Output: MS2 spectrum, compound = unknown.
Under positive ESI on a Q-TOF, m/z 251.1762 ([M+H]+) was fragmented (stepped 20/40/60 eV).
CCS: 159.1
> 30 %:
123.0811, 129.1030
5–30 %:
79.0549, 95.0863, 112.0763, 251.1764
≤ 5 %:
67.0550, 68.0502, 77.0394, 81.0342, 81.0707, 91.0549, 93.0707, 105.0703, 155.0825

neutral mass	250.1681
formula	C14H22N2O2
smiles	NC(=O)CC1CCN(C(=O)C=C2CCCCC2)C1
